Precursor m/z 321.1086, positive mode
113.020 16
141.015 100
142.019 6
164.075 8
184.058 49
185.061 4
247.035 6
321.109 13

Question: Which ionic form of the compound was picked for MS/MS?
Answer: [M+H]+
Question: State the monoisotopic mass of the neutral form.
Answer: 320.1006
Question: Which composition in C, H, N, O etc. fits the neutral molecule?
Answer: C13H18F2N2O3S
Question: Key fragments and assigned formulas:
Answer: 247.035 C9H9F2N2O2S+, 164.075 C6H14NO2S+, 141.015 C7H3F2O+, 113.020 C6H3F2+
Question: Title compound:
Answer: N-[2-(butane-1-sulfonamido)ethyl]-2,6-difluorobenzamide
Question: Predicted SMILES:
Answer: c1ccc(F)c(C(=O)NCCNS(=O)(=O)CCCC)c1F
Question: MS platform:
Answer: Bruker timsTOF Pro 2
Question: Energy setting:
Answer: 20/40/60 eV combined
Question: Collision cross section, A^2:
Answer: 167.6
